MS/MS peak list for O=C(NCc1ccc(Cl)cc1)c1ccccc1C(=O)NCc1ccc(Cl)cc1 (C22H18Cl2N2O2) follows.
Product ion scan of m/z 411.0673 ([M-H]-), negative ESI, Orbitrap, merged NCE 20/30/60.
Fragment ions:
# tall (over 30%)
244.051,411.065
# medium (5 to 30%)
140.026,145.016,166.005,242.036,268.039,270.031,272.046,288.041
# short (up to 5%)
41.998,120.044,125.015,135.995,146.024,393.054
